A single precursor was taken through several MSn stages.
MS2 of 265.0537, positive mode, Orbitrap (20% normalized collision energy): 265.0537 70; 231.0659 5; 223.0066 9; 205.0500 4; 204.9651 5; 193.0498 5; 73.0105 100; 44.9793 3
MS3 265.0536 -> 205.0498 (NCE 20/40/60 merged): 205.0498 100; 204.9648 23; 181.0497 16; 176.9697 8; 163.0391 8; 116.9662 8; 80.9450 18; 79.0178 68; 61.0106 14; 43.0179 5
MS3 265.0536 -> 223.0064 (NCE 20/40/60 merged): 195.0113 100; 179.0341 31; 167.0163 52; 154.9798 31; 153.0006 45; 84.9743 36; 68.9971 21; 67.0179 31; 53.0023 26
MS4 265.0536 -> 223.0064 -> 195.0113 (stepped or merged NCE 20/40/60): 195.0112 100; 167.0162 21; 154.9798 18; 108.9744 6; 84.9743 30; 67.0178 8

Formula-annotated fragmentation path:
C13H13O4S+ -(C2H4S)-> C11H9O4+
C13H13O4S+ -(C3H6)-> C10H7O4S+ -(CO)-> C9H7O3S+
adduct	[M+H]+
formula	C13H12O4S
smiles	Cc1cc(=O)c2c(O)cc(OCC3CS3)cc2o1
name	HSP27 inhibitor J2
